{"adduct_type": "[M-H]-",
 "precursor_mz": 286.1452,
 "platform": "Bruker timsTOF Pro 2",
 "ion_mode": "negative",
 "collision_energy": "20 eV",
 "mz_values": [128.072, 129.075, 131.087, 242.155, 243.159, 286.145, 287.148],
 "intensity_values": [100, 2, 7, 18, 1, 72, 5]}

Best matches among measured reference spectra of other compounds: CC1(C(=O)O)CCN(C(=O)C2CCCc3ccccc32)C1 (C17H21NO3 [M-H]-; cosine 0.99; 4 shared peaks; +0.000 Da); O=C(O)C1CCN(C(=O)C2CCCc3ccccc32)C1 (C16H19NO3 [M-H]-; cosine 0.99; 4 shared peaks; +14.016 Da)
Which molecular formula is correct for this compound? C17H21NO3
Peak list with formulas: 242.155 C16H20NO-; 131.087 C10H11-; 128.072 C6H10NO2-
Enter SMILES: O=C(O)C1CCCN(C(=O)CCC=Cc2ccccc2)C1
